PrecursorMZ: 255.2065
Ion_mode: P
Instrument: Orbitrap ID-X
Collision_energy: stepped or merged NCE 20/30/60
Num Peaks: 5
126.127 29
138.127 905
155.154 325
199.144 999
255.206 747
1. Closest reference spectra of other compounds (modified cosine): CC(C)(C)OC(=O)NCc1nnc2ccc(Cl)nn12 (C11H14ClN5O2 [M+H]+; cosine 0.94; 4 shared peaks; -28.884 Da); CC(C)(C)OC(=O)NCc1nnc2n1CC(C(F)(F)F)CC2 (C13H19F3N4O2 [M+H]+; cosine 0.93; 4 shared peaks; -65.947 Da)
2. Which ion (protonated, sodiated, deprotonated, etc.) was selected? [M+H]+
3. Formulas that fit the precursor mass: C14H26N2O2 (-0.8 ppm)
4. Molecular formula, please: C14H26N2O2
5. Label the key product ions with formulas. 199.144 C10H19N2O2+, 155.154 C9H19N2+, 138.127 C9H16N+
6. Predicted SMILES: C1CN(C(=O)OC(C)(C)C)CCC12CCNCC2
